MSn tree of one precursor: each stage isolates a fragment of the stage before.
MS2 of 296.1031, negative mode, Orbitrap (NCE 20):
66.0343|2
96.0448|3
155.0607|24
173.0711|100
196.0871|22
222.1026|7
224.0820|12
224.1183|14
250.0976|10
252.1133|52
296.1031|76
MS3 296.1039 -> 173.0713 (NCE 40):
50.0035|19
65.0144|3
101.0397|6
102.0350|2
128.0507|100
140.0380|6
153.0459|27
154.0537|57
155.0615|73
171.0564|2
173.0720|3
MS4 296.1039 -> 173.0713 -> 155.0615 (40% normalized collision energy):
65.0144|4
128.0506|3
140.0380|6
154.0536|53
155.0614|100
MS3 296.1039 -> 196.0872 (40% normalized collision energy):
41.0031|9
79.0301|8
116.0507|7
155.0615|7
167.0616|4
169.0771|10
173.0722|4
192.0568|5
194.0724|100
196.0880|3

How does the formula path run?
C16H14N3O3- -(C4H4O3)-> C12H10N3-
{"adduct": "[M-H]-", "formula": "C16H15N3O3", "smiles": "C1(C(=O)O)CCCN1C(=O)c1ccc(-c2cncnc2)cc1"}
